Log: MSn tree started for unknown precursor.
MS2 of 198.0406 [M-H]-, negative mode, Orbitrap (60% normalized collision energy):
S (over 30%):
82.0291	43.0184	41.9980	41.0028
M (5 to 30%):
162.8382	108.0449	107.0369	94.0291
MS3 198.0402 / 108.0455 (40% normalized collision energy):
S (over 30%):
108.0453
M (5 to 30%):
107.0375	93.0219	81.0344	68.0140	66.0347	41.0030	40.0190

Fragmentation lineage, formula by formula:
C8H8NO5-, minus C2H2O4 gives C6H6NO-
Formula	C8H9NO5
Smiles	O=C(O)C1C(=CCO)OC2CC(=O)N21
Name	Clavulanic acid
